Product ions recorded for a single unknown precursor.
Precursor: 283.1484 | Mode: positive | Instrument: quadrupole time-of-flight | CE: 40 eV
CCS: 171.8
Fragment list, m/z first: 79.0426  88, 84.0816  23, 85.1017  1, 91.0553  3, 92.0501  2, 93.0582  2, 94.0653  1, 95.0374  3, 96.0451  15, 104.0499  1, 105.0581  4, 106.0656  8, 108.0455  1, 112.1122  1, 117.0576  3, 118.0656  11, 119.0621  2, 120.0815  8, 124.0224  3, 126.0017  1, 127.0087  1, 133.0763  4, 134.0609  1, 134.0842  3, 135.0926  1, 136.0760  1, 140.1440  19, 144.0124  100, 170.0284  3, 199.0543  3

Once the [M+H]+ adduct is accounted for, M = 283.1484 - 1.0073 = 282.1411 Da.
A 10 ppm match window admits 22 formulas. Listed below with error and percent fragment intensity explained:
C12H16F2N6 +2.4 ppm, 86%
C14H22N2O2S +3.3 ppm, 99%
C7H19FN8OS +8.7 ppm, 57%
m/z 140.1440 fits C9H18N+ from C14H22N2O2S but has no sub-formula in C12H16F2N6.
Fragments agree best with C14H22N2O2S, which has 5 rings plus double bonds and a +3.3 ppm error.
The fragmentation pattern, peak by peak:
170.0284 C7H8NO2S+, loss of C7H15N
144.0124 C5H6NO2S+, loss of C9H17N
140.1440 C9H18N+, loss of C5H5NO2S
84.0816 C5H10N+, loss of C9H13NO2S
79.0426 C5H5N+, loss of C9H18NO2S
Substructures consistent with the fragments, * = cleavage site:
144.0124 *S(=O)(=O)c1cccnc1
140.1440 *N(CCC(C)(C)C)C1CC1
84.0816 *CCN(*)C1CC1
79.0426 *c1cccnc1
Formula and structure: C14H22N2O2S; CC(C)(C)CCN(C1CC1)S(=O)(=O)c1cccnc1
